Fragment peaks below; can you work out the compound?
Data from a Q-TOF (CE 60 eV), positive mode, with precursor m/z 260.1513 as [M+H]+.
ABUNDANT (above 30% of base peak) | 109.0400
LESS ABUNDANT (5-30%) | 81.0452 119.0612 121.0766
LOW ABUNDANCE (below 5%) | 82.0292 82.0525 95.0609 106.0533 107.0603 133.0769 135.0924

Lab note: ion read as [M+H]+, so M = 260.1513 - 1.0073 = 259.1440 Da.
8 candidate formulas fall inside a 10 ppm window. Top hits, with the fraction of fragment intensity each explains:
C10H18FN5O2 -1.7 ppm, 89%
C13H17N5O +2.8 ppm, 97%
C11H22N3O2P -3.6 ppm, 89%
C12H22ClN3O -4.3 ppm, 9%
C12H21NO5 +7.9 ppm, 3%
The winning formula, C13H17N5O, shows a +2.8 ppm deviation and RDBE 8.
Given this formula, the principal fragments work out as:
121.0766 C7H9N2+, loss of C6H9N3O
119.0612 C7H7N2+, loss of C6H11N3O
109.0400 C5H5N2O+, loss of C8H13N3
82.0292 C4H4NO+, loss of C9H14N4
81.0452 C4H5N2+, loss of C9H13N3O
Note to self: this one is Cn1cc(C(=O)NCC2CCc3nccn3C2)cn1, C13H17N5O.
